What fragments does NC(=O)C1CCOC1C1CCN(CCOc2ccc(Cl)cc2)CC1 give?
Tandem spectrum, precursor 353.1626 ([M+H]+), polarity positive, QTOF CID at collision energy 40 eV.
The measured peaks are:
1) 353.1648 | 1000 [C18H26ClN2O3+]
2) 154.1218 | 667 [C9H16NO+]
3) 84.0808 | 641 [C5H10N+]
4) 225.1599 | 525 [C12H21N2O2+]
5) 71.0503 | 482 [C4H7O+]
6) 110.0587 | 301 [C6H8NO+]
7) 170.1061 | 301 [C8H14N2O2+]
8) 250.0973 | 263 [C14H17ClNO+]
